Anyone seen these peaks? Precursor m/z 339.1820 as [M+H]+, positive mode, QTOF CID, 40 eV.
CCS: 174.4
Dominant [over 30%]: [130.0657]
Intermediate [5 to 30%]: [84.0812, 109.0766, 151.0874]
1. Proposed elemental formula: C19H22N4O2
2. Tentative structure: Cc1nc(C2(NC(=O)CCc3c[nH]c4ccccc34)CCCC2)no1
